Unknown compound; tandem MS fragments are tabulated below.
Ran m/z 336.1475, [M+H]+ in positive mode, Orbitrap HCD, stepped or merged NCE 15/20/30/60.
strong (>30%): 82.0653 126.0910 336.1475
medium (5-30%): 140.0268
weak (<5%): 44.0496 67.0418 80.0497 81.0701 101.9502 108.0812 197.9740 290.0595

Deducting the [M+H]+ adduct from the precursor gives 336.1475 - 1.0073 = 335.1402 Da.
Taking C17H22ClN3O2 from the 24 candidates at 5 ppm (+0.5 ppm error, RDBE 8).
Main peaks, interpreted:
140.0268 C7H7ClN+, loss of C10H16N2O2
126.0910 C7H12NO+, loss of C10H11ClN2O
82.0653 C5H8N+, loss of C12H15ClN2O2
80.0497 C5H6N+, loss of C12H17ClN2O2
ID: O=C(CCC1CCNC1)NC1CCN(c2cccc(Cl)c2)C1=O  FORMULA: C17H22ClN3O2
